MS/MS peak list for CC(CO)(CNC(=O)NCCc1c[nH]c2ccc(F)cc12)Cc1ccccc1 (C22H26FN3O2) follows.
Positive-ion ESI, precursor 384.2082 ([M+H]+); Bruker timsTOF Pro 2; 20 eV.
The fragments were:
High (30-100%): 162.0721	179.0987	180.1390	384.2086. Mid (5-30%): 145.1018	366.1976. Low (0-5%): 162.1283	205.0780.
